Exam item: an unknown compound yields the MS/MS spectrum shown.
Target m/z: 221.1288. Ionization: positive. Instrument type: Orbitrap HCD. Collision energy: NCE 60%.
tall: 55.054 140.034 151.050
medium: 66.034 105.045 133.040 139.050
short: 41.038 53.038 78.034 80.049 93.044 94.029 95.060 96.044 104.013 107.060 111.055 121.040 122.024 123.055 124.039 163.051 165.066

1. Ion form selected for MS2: [M+H]+
2. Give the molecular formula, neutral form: C12H16N2O2
3. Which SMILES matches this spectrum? CC1CCCCN1c1cc(C(=O)O)ccn1
